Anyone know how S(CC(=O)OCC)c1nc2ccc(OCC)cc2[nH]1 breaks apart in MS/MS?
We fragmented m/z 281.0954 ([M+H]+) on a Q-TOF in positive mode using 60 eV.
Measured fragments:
m=80.050 h=0.159; m=134.048 h=0.240 C7H6N2O+; m=135.056 h=0.209 C7H7N2O+; m=137.017 h=0.612 C6H5N2S+; m=138.001 h=0.692; m=165.012 h=0.515 C7H5N2OS+; m=166.020 h=1.000 C7H6N2OS+; m=167.019 h=0.133
CCS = 166.1
